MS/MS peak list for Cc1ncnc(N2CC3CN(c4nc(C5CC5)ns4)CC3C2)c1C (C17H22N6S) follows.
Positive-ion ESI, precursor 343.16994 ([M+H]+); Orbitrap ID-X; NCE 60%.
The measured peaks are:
30-100%	244.15555
5-30%	109.07553 [C6H9N2+] 127.03196 [C5H7N2S+] 136.08647 [C7H10N3+] 150.10219 [C8H12N3+] 174.10239 [C10H12N3+] 186.10210 [C11H12N3+] 343.17032 [C17H23N6S+]
